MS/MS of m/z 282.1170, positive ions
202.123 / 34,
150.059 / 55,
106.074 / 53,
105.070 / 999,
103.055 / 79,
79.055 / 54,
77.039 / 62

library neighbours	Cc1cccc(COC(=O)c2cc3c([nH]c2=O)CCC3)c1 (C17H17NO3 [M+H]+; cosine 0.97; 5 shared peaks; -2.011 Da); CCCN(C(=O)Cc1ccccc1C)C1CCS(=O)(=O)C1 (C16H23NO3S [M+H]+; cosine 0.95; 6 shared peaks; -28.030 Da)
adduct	[M+H]+
neutral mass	281.1086
candidate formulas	C14H19NO3S (+4.1 ppm), C6H15F4N5O3 (-4.9 ppm), C9H20ClN5OS (+7.2 ppm); 21 CHNOPSFCl formulas within 10 ppm
formula	C14H19NO3S
rdbe	6
smiles	Cc1ccccc1CC(=O)N(C)C1CCS(=O)(=O)C1
instrument	Bruker timsTOF Pro 2
collision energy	40 eV
